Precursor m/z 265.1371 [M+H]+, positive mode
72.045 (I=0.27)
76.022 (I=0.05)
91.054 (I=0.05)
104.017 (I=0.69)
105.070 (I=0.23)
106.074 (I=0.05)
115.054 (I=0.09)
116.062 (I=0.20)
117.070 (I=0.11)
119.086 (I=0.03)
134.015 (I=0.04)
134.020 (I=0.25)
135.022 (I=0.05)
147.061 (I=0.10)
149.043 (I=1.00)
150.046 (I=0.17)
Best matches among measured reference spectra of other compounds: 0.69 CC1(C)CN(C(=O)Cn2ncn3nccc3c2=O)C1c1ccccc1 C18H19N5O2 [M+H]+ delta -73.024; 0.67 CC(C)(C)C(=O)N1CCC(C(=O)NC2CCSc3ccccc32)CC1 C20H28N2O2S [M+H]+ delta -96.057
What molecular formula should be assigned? C14H20N2OS
Key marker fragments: 91.054 = benzyl/tropylium
What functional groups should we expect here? amide; primary amine; thioether; benzene ring
Give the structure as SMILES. CC(N)C(=O)N1CCSC(C)C1c1ccccc1
Instrument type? Bruker timsTOF Pro 2
CE: 40 eV
CCS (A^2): 161.4
